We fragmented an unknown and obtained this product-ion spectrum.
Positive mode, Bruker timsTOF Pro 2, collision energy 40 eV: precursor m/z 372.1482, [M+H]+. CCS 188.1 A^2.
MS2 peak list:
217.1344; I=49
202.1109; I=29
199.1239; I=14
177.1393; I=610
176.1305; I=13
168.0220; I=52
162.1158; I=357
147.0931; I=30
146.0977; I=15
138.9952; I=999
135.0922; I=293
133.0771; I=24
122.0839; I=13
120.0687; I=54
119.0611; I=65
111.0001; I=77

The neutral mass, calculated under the [M+H]+ assumption, is 372.1482 - 1.0073 = 371.1409 Da.
77 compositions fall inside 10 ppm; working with C20H22ClN3O2 (+2.3 ppm; RDBE 11).
Fragment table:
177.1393 C11H17N2+, loss of C9H6ClNO2
162.1158 C10H14N2+, loss of C10H9ClNO2
138.9952 C7H4ClO+, loss of C13H19N3O
135.0922 C8H11N2+, loss of C12H12ClNO2
120.0687 C7H8N2+, loss of C13H15ClNO2
119.0611 C7H7N2+, loss of C13H16ClNO2
111.0001 C6H4Cl+, loss of C14H19N3O2
Substructures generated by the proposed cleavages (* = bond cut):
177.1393 *N1CC(C)CN(C)c2ccccc21
138.9952 *C(=O)c1cccc(Cl)c1
111.0001 *c1cccc(Cl)c1
Identity: 3-chloro-N-[2-(3,5-dimethyl-2,3,4,5-tetrahydro-1H-1,5-benzodiazepin-1-yl)-2-oxoethyl]benzamide, C20H22ClN3O2, structure CC1CN(C)c2ccccc2N(C(=O)CNC(=O)c2cccc(Cl)c2)C1.
